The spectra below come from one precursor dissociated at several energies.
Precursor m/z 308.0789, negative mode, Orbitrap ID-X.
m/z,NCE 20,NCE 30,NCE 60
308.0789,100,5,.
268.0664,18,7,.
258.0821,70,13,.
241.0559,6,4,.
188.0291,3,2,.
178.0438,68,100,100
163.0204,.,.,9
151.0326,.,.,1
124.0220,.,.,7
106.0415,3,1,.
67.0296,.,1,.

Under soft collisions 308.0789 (C13H12F2N5S-) leads; under hard collisions 178.0438 (C8H8N3S-) leads.
1. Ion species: [M-H]-
2. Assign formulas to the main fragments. 268.0664 C13H10N5S-; 258.0821 C12H12N5S-; 178.0438 C8H8N3S-
3. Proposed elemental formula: C13H13F2N5S
4. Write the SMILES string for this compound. C(F)(F)n1ccnc1CNc1ncnc2sc(C)c(C)c12
